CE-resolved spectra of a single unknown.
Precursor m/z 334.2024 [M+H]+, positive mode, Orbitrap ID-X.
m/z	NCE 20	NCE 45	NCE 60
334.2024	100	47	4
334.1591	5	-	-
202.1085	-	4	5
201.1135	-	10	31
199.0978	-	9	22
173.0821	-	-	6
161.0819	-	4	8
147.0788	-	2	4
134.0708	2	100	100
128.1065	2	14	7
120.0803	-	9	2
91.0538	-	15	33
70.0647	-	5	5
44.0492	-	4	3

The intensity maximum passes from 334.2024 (C20H24N5+) at low energy to 134.0708 (C7H8N3+) at high energy.
fragments: 201.1135 C11H13N4+, 199.0978 C11H11N4+, 134.0708 C7H8N3+, 91.0538 C7H7+
formula: C20H23N5
smiles: Cc1cc2ncnc(N3CC4CN(Cc5ccccc5)CC4C3)c2[nH]1
